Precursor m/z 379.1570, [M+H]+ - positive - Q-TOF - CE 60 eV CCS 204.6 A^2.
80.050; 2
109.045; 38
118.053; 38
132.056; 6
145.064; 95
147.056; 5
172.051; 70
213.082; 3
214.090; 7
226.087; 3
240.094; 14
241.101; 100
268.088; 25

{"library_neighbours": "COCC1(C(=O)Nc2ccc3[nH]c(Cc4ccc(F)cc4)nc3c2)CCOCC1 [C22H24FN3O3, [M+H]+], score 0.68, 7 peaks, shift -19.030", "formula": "C21H19FN4O2", "fragments": "268.088 C15H11FN3O+; 240.094 C14H11FN3+; 172.051 C9H6N3O+; 118.053 C7H6N2+; 109.045 C7H6F+", "diagnostic_ions": "109.045 = fluorobenzyl", "smiles": "N#CC1(C(=O)Nc2ccc3[nH]c(Cc4ccc(F)cc4)nc3c2)CCOCC1"}
